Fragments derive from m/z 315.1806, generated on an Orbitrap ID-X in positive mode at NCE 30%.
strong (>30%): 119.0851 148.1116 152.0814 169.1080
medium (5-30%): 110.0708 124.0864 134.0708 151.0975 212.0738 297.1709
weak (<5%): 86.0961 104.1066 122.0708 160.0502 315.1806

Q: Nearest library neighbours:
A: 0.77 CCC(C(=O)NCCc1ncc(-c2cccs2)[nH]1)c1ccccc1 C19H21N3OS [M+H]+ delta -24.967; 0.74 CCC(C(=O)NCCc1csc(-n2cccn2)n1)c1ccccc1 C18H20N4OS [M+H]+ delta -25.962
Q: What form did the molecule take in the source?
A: [M+H]+
Q: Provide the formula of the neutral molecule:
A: C17H22N4O2
Q: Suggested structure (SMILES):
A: Cc1nc(C2COCC2NC(=O)Cc2ccc(C)c(C)c2)n[nH]1
